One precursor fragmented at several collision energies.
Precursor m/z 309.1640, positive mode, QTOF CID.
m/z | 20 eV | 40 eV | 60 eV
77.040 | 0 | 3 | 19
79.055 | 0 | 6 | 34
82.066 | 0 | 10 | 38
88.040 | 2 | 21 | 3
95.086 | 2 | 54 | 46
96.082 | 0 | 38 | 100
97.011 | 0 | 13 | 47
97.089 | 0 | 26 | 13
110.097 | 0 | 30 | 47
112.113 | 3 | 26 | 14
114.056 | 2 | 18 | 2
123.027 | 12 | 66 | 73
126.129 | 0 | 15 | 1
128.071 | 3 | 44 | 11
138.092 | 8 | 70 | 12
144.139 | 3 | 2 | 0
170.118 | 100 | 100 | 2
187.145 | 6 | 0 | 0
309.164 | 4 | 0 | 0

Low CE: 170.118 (C9H16NO2+) most intense. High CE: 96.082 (C6H10N+) most intense.
Q: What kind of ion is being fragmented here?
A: [M+H]+
Q: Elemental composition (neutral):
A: C16H24N2O2S
Q: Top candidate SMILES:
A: C(=O)(NC1CC1c1ccsc1)N1CCC(OC)C(C)(C)C1
